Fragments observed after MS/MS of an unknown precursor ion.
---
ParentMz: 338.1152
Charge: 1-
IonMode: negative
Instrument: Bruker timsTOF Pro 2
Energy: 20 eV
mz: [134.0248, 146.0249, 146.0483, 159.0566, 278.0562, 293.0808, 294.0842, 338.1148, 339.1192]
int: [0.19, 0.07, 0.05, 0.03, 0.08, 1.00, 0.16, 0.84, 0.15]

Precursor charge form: [M-H]-. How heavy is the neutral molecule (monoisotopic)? 339.1219. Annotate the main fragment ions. 278.0562 C15H8N3O3-, 146.0249 C8H4NO2-, 134.0248 C7H4NO2-. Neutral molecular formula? C18H17N3O4. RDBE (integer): 12. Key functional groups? amide, alcohol, benzene ring. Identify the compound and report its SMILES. c1cccc(-c2nc(C)no2)c1C(=O)Nc1ccc(OCCO)cc1. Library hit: N-[4-(2-hydroxyethoxy)phenyl]-2-(3-methyl-1,2,4-oxadiazol-5-yl)benzamide.
